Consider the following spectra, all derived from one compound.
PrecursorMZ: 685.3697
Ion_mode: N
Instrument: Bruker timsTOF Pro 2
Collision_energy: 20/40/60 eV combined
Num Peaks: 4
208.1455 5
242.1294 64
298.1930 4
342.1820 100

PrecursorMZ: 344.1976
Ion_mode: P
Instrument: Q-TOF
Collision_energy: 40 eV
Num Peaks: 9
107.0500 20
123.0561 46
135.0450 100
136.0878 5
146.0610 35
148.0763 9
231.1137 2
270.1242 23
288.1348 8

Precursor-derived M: 343.1885 from 685.3697 as [2M-H]-, 343.1903 from 344.1976 as [M+H]+.
1. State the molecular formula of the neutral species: C19H25N3O3
2. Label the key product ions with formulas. from the [M+H]+ precursor, 270.1242 C15H16N3O2+, 146.0610 C9H8NO+, 135.0450 C8H7O2+, 123.0561 C6H7N2O+, 107.0500 C7H7O+
3. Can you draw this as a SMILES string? CCc1c(C(=O)N(C)Cc2ccc(C(=O)O)cc2)cnn1C(C)(C)C
4. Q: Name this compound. 4-{[1-(1-tert-butyl-5-ethyl-1H-pyrazol-4-yl)-N-methylformamido]methyl}benzoic acid
